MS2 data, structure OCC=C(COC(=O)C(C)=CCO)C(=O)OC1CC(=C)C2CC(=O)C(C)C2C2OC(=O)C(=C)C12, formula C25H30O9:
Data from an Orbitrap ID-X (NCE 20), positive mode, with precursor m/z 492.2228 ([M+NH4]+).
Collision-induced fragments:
tall: 245.118 [C15H17O3+],359.149 [C20H23O6+]
medium: 81.034 [C5H5O+],99.044 [C5H7O2+],115.039 [C5H7O3+],195.066 [C10H11O4+],199.112 [C14H15O+],217.123 [C14H17O2+],227.107 [C15H15O2+],263.128 [C15H19O4+],457.186 [C25H29O8+]
short: 97.029 [C5H5O2+],147.045 [C9H7O2+],149.096 [C10H13O+],203.107 [C13H15O2+],439.175 [C25H27O7+]
